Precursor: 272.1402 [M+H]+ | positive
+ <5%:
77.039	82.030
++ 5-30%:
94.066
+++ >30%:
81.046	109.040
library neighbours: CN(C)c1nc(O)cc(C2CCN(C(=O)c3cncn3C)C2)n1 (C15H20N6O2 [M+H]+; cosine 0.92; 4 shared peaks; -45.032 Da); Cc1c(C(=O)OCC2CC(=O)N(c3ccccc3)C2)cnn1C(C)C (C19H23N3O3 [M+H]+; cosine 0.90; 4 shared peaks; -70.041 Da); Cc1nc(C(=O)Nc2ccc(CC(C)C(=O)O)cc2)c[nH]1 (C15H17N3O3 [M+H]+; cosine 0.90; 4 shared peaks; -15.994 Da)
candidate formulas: C10H20F3N3S (-0.3 ppm), C15H17N3O2 (+3.1 ppm), C9H19F2N3O4 (-5.3 ppm), C10H17F4N3O (+7.9 ppm); 18 CHNOPSFCl formulas within 10 ppm
formula: C15H17N3O2
diagnostic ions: 77.039 = phenyl
groups: amide, benzene ring
smiles: c1ccccc1N(C(=O)Cn1ncccc1=O)C(C)C
name: 2-(6-oxo-1,6-dihydropyridazin-1-yl)-N-phenyl-N-(propan-2-yl)acetamide
instrument: Bruker timsTOF Pro 2
collision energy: 60 eV
ccs: 159.1
